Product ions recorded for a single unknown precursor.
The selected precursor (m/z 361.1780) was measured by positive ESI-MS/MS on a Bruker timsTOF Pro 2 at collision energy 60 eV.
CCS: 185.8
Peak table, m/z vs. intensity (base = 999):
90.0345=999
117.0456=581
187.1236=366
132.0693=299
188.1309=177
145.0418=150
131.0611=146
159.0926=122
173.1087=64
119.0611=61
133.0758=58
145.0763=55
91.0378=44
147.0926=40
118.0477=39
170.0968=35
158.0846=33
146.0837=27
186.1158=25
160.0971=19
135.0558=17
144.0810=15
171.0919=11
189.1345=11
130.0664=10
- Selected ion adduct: [M+H]+
- Formula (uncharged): C20H20N6O
- SMILES: O=C(c1cccc(-n2cnnn2)c1)N1CC2CCCCN2c2ccccc21
